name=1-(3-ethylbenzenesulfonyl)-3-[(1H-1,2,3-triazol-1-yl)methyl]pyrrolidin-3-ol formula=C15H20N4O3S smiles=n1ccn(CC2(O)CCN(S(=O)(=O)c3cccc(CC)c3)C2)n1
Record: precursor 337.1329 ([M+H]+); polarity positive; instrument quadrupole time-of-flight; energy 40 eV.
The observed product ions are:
0-5%: 70.041 [C2H4N3+]	80.050 [C5H6N+]	82.066 [C5H8N+]	98.060 [C5H8NO+]. 5-30%: 77.040 [C6H5+]	79.055 [C6H7+]	103.055 [C8H7+]	123.082	133.077	153.038 [C8H9OS+]	169.033 [C8H9O2S+]. 30-100%: 105.071 [C8H9+].
